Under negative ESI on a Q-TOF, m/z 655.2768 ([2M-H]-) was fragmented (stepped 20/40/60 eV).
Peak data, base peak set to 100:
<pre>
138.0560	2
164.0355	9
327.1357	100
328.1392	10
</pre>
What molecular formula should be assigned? C18H20N2O4. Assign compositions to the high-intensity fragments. 327.1357 C18H19N2O4-; 164.0355 C8H6NO3-. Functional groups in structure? amide, alcohol, benzene ring, pyridine. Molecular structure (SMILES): Cc1cc(O)cc(=O)n1CC(=O)NC1c2ccccc2CCC1O.
